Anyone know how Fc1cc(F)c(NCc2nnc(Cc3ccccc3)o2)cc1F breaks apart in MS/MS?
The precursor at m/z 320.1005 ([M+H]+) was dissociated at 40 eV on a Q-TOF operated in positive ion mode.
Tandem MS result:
70.995 9
91.054 41 C7H7+
116.050 9
133.076 11 C8H9N2+
149.084 7
160.038 100 C7H5F3N+
161.072 36 C9H9N2O+
176.029 45
Collision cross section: 172.3
